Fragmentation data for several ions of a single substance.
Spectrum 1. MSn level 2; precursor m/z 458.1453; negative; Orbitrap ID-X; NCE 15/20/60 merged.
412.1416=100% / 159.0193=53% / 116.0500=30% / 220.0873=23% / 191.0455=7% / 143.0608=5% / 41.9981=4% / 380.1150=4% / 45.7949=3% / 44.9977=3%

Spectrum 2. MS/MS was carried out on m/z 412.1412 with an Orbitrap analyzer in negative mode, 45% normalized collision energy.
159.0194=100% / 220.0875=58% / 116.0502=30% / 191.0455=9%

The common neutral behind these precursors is 413.1471 from 458.1453 as [M+HCOO]-, 413.1485 from 412.1412 as [M-H]-.
Predicted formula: C23H19N5O3. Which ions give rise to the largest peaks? from the [M-H]- precursor, 220.0875 C14H10N3-, 191.0455 C9H7N2O3-, 159.0194 C8H3N2O2-. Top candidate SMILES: COC(=O)Nc1ccc(NC(=O)c2cn(-c3ccccc3)nc2-c2cccnc2)cc1.
